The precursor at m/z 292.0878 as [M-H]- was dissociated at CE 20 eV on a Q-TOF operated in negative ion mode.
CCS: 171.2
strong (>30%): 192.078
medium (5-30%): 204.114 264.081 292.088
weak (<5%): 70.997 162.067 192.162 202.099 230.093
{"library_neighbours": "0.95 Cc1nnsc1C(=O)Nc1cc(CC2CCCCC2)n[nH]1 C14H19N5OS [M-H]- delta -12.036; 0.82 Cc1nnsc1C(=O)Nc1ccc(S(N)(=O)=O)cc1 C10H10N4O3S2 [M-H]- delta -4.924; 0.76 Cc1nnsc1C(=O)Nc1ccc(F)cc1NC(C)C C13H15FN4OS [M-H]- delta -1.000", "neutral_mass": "293.0946", "candidate_formulas": "C12H12F5N3 (-0.2 ppm), C12H15N5O2S (+1.5 ppm), C10H20N3O3PS (-4.2 ppm), C9H14ClF2N7 (-5.6 ppm); 35 CHNOPSFCl formulas within 10 ppm", "formula": "C12H15N5O2S", "fragments": "192.078 C9H10N3O2-", "rdbe": "8", "smiles": "Cc1nnsc1C(=O)Nc1cc(C2CCOCC2)[nH]n1"}
